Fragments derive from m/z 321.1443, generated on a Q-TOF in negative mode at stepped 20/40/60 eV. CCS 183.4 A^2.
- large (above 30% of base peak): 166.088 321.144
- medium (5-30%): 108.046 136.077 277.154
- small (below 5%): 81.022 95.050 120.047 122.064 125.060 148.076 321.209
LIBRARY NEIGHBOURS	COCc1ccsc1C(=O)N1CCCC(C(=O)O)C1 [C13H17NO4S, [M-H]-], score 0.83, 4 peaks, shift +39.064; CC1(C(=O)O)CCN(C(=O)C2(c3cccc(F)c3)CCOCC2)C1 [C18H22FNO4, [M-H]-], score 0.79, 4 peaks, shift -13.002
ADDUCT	[M-H]-
FORMULA	C16H22N2O5
FRAGMENTS	166.088 C9H12NO2-; 136.077 C8H10NO-; 122.064 C7H8NO-; 108.046 C6H6NO-; 81.022 C4H3NO-
GROUPS	carboxylic acid, amide, piperidine
SMILES	Cc1cc(C2(C(=O)N3CCCC(C(=O)O)C3)CCOCC2)on1
